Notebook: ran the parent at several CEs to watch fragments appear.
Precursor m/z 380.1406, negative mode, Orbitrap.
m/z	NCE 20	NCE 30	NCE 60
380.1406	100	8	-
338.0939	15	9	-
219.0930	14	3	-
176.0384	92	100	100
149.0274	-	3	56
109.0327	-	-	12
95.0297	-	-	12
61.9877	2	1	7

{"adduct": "[M-H]-", "fragments": "95.0297 C6H4F-", "formula": "C21H20FN3O3", "smiles": "O=C(Nc1cccc(C(C)=O)c1)c1nn(-c2ccc(F)cc2)cc1OCCC"}
